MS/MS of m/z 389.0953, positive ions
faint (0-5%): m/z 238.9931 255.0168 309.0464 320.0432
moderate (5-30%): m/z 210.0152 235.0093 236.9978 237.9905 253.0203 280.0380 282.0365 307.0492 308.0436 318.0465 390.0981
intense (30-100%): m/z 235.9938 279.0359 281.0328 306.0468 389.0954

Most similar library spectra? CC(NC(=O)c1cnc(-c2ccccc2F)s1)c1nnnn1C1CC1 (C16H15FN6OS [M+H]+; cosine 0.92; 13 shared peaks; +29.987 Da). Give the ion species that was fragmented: [M+H]+. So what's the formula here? C17H17ClN6OS. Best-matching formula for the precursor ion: C17H18ClN6OS+. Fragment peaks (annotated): 279.0359 C13H12ClN2OS+, 253.0203 C11H10ClN2OS+, 235.9938 C11H7ClNOS+, 235.0093 C11H8ClN2S+, 210.0152 C10H9ClNS+. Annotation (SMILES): Cc1nc(-c2ccc(Cl)cc2)sc1C(=O)NC(C)c1nnnn1C1CC1. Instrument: Bruker timsTOF Pro 2. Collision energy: 20 eV. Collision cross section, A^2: 200.1.
